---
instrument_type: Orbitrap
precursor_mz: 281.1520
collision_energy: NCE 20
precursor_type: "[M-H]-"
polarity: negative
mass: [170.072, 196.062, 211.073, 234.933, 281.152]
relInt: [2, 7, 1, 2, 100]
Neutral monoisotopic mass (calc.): 282.1593
Possible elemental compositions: C15H18N6 (-0.1 ppm), C12H27FN2S2 (-2.5 ppm), C12H19FN6O (-4.1 ppm); 10 CHNOPSFCl formulas within 5 ppm
What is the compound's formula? C15H18N6
Assigned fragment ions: 196.062 C10H6N5-
Top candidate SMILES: C(C)C(CC)Nc1ccc2nnc(-c3ccccn3)n2n1
